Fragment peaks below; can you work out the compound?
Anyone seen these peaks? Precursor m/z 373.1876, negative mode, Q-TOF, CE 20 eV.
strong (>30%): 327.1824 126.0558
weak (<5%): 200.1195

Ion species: [M+HCOO]-. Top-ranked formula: C18H24N4O2. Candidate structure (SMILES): Cc1ccc(C)c(-n2ncc(NC(=O)NC3(CO)CCC3)c2C)c1.
